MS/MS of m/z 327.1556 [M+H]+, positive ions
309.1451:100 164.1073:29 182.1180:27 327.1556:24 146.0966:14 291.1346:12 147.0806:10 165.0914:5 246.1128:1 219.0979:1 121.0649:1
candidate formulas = C14H28FO3PS (+0.7 ppm), C11H18F4N6O (+1.5 ppm), C15H22N2O6 (+1.6 ppm), C9H23N6O5P (+4.8 ppm); 24 CHNOPSFCl formulas within 5 ppm
formula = C15H22N2O6
neutral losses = H2O (water) to 309.1451
class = Amino acids, peptides, and analogues
smiles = O=C(NC(C)C(O)C12CC1CC=CC2=O)C(N)CC(O)C(=O)O
instrument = Orbitrap ID-X
collision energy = NCE 15%
